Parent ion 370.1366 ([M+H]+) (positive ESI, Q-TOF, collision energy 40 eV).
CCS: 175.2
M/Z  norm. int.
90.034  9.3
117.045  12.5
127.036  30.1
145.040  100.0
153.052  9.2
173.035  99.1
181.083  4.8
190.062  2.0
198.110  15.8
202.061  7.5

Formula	C20H17F2N3O2
Smiles	O=C(c1n[nH]c(=O)c2ccccc12)N1CCCC1Cc1cc(F)ccc1F
Name	4-{2-[(2,5-difluorophenyl)methyl]pyrrolidine-1-carbonyl}-1,2-dihydrophthalazin-1-one
